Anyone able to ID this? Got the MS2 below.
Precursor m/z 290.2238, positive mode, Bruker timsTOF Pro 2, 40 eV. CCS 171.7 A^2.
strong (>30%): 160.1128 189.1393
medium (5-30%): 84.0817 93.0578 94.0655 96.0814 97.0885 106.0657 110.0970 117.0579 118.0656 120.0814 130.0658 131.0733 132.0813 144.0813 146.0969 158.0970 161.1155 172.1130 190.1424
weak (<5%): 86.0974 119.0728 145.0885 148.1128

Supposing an [M+H]+ ion, M works out to 290.2238 - 1.0073 = 289.2165 Da.
Of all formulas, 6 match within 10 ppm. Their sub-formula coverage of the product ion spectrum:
C14H28FN3O2 -0.1 ppm, 10%
C17H27N3O +3.8 ppm, 89%
C10H24FN9 +9.2 ppm, 67%
Preferred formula C17H27N3O -- +3.8 ppm, RDBE 6, strongest fragment support.
Explaining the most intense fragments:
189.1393 C12H17N2+, loss of C5H11NO
160.1128 C11H14N+, loss of C6H14N2O
146.0969 C10H12N+, loss of C7H16N2O
110.0970 C7H12N+, loss of C10H16N2O
96.0814 C6H10N+, loss of C11H18N2O
Correct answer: CCC(C)NC(=O)CN1CCCC1CCc1ccccn1 with formula C17H27N3O
